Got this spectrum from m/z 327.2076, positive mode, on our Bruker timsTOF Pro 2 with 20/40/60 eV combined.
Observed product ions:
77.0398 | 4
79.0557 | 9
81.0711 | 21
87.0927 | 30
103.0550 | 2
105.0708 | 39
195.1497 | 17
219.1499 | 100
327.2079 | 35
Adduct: [M+H]+
Formula: C20H26N2O2
Groups: amide; benzene ring; piperazine
Smiles: Cc1ccc(CC(=O)N2CCN(C(=O)C3CC=CCC3)CC2)cc1
